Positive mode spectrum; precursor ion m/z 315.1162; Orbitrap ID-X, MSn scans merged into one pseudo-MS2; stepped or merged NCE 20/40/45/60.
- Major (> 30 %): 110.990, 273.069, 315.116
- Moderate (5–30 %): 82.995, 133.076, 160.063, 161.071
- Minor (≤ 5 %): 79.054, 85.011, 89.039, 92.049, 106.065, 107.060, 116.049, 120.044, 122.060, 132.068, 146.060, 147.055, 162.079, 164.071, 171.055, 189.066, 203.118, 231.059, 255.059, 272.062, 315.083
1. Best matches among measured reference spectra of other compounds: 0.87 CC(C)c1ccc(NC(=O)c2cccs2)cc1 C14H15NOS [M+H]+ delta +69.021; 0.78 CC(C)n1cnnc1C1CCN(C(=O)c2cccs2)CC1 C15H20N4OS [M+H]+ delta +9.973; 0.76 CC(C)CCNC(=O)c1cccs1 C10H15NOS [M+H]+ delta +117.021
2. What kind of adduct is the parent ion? [M+H]+
3. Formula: C17H18N2O2S
4. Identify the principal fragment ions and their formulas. 273.069 C14H13N2O2S+; 161.071 C9H9N2O+; 110.990 C5H3OS+
5. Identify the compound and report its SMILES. CCCN1C(=O)CCc2cc(NC(=O)c3cccs3)ccc21
